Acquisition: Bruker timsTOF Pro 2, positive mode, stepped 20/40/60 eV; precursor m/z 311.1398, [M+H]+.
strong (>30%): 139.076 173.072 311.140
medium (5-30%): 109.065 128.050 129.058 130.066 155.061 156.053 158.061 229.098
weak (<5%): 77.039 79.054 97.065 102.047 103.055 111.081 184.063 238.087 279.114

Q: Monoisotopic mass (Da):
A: 310.1317
Q: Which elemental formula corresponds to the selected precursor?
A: C18H19N2O3+
Q: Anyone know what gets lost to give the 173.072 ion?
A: C8H10O2
Q: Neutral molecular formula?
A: C18H18N2O3
Q: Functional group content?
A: amide; methoxy; benzene ring; pyridine; furan
Q: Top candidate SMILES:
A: COCC(NC(=O)c1cccc2ncccc12)c1ccc(C)o1
Q: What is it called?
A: N-[2-methoxy-1-(5-methylfuran-2-yl)ethyl]quinoline-5-carboxamide
